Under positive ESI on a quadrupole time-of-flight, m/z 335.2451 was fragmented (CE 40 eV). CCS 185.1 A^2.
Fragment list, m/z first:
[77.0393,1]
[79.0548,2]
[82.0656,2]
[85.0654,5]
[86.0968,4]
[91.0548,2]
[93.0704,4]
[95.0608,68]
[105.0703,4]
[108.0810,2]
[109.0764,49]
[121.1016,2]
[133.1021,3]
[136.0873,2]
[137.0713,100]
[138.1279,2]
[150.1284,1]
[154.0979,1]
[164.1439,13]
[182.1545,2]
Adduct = [M+H]+
Formula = C18H30N4O2
Groups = amide; alcohol; tertiary amine; pyrazole
Smiles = CC(C)C1N(C)CC12CC(O)C(NC(=O)CCc1ccn(C)n1)C2
